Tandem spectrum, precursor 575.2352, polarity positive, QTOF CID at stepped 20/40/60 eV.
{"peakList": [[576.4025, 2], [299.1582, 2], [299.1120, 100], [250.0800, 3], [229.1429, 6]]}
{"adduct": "[2M+Na]+", "neutral_mass": "276.1222", "formula": "C13H16N4O3", "rdbe": "8"}
